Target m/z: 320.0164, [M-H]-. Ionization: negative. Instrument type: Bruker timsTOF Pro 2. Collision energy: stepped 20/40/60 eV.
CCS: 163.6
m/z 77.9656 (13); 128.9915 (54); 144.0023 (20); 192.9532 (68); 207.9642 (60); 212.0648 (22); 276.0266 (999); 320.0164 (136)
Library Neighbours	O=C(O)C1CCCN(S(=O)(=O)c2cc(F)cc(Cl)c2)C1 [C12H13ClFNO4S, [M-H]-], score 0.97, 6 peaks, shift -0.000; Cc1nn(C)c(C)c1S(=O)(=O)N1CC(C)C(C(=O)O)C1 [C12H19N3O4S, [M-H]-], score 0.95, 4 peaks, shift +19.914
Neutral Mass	321.0238
Candidate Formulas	C12H13ClFNO4S (-0.3 ppm), C12H6F2N5O2P (+3.0 ppm), C11H16NO4PS2 (-6.7 ppm), C10H10ClF2N5OS (-8.1 ppm), C11H8FN7S2 (-9.3 ppm); 82 CHNOPSFCl formulas within 10 ppm
Formula	C12H13ClFNO4S
Groups	carboxylic acid, sulfonamide, benzene ring, pyrrolidine, aryl fluoride, aryl chloride
Smiles	CC1(C(=O)O)CCN(S(=O)(=O)c2cc(F)ccc2Cl)C1
